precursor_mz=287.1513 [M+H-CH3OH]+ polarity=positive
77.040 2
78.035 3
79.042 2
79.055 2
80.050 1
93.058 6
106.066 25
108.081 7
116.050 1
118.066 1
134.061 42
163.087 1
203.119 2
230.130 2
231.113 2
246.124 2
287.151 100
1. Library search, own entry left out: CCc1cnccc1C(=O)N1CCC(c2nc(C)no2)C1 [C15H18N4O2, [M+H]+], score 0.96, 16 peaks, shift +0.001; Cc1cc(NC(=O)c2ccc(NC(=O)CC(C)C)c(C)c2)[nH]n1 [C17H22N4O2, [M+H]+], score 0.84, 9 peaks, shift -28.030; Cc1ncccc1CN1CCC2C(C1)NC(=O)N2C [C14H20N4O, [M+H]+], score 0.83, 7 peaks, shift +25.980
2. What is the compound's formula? C16H22N4O3
3. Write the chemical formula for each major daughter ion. 134.061 C8H8NO+; 108.081 C7H10N+; 106.066 C7H8N+; 93.058 C6H7N+
4. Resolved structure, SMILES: COC(=O)c1oc(C(C)N2CCC(c3nnc[nH]3)CC2)cc1C
5. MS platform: Bruker timsTOF Pro 2
6. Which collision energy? 20/40/60 eV combined
7. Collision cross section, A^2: 170.6
